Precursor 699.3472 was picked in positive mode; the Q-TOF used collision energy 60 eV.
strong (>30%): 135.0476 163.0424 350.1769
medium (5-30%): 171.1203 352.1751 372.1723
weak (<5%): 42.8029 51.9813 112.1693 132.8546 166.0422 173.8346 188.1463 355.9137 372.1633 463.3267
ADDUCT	[2M+H]+
FORMULA	C19H27NO3S
PRECURSOR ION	C38H55N2O6S2+
FRAGMENTS	350.1769 C19H28NO3S+, 166.0422 C12H6O+, 163.0424 C6H11O3S+, 135.0476 C5H11O2S+
SMILES	CC(C)(CS(C)(=O)=O)C(=O)N1CC(c2ccccc2)C2(CCC2)C1
